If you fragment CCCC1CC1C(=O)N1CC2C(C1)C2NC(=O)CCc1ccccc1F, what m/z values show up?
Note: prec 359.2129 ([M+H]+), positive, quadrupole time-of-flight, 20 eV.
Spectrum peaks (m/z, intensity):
[70.065,70] C4H8N+
[82.065,361] C5H8N+
[83.085,22] C6H11+
[99.092,73] C5H11N2+
[111.081,166] C7H11O+
[123.061,63] C8H8F+
[125.072,65]
[128.107,27] C7H14NO+
[151.056,35] C9H8FO+
[180.139,83]
[192.139,269]
[209.165,781] C12H21N2O+
[220.114,59] C13H15FNO+
[232.114,26] C14H15FNO+
[249.140,66] C14H18FN2O+
[359.214,999] C21H28FN2O2+
